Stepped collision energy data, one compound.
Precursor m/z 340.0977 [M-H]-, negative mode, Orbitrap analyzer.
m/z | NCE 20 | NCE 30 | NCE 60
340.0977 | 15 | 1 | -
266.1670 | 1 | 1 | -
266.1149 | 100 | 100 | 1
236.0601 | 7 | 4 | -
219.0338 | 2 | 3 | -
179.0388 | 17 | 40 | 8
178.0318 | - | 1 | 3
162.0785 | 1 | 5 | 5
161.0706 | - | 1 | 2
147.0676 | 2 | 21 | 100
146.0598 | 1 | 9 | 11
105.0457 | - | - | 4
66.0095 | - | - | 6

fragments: 179.0388 C7H7N4S-, 147.0676 C7H7N4-, 146.0598 C7H6N4-
formula: C15H15N7OS
smiles: Cc1cc(C)n2nc(SCC(=O)NN=Cc3cccnc3)nc2n1
